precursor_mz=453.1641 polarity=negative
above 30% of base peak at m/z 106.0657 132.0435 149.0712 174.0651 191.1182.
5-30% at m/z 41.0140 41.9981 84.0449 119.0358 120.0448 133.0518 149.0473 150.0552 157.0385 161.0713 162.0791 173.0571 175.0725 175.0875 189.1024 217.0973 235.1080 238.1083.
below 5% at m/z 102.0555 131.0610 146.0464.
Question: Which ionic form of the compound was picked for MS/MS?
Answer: [M-H]-
Question: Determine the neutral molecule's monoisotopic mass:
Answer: 454.1713
Question: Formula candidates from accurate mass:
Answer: C20H22N8O5 (+0.1 ppm), C18H31ClN2O9 (-1.0 ppm), C21H26N8S2 (-1.8 ppm), C15H28ClF5N6S (+2.0 ppm), C22H31ClN2O4S (+4.6 ppm); 126 CHNOPSFCl formulas within 5 ppm
Question: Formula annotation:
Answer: C20H22N8O5
Question: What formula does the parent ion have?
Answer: C20H21N8O5-
Question: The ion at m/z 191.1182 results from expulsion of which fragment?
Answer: C9H6N6O4
Question: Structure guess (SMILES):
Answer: CN(Cc1cnc2nc(N)nc(N)c2n1)c1ccc(C(=O)NC(CCC(=O)O)C(=O)O)cc1
Question: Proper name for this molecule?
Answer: methotrexate
Question: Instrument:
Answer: Orbitrap ID-X
Question: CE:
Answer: NCE 60%
